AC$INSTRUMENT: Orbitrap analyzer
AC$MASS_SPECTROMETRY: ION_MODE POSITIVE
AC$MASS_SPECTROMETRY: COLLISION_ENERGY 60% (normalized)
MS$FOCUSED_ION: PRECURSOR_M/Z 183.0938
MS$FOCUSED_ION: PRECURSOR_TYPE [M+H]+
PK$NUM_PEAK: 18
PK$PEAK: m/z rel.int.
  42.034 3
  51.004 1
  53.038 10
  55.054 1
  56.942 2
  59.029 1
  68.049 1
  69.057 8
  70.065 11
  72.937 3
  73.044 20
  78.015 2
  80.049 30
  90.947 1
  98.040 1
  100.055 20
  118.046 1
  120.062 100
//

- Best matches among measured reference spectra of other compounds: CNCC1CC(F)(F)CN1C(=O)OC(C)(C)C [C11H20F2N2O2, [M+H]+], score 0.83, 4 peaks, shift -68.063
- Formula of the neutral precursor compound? C6H12F2N2O2
- Top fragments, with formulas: 120.062 C5H8F2N+, 100.055 C5H7FN+, 70.065 C4H8N+, 69.057 C4H7N+, 42.034 C2H4N+
- Which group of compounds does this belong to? Amino acids, peptides, and analogues
- Give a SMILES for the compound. NCCCC(N)(C(=O)O)C(F)F
- Proposed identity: Eflornithine
